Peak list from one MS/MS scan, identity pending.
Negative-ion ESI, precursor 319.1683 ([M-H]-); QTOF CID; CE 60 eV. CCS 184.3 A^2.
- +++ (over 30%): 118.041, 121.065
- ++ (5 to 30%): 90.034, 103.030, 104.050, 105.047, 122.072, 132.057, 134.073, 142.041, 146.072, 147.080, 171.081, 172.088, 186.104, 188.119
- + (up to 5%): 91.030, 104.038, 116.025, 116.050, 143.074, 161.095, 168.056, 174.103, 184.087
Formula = C18H20N6
Smiles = c1(C2CC2)n[nH]c(C2CN(c3cccnc3C#N)CC2C2CC2)n1
